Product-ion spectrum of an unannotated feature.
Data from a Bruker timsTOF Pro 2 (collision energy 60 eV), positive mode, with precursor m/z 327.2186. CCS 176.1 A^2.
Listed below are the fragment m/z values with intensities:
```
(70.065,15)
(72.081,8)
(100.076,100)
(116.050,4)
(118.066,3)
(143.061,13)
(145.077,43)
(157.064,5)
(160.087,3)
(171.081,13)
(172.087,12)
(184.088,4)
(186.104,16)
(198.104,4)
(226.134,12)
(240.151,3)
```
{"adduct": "[M+H]+", "precursor_ion": "C19H27N4O+", "diagnostic_ions": "100.076 = methylene-morpholinium", "formula": "C19H26N4O", "rdbe": "9", "smiles": "Cc1cccc2c(N3CCCC(CN4CCOCC4)C3)ncnc12"}
